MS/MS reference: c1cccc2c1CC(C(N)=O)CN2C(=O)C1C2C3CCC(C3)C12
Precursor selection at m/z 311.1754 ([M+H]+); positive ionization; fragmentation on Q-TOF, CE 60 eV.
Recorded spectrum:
intense | 77.0386 [C6H5+], 79.0542 [C6H7+]
moderate | 91.0543 [C7H7+], 105.0696 [C8H9+], 107.0854 [C8H11+], 115.0546 [C9H7+], 117.0700 [C9H9+], 132.0814 [C9H10N+], 135.0816 [C9H11O+]
faint | 67.0544 [C5H7+], 117.0574 [C8H7N+], 130.0655 [C9H8N+]
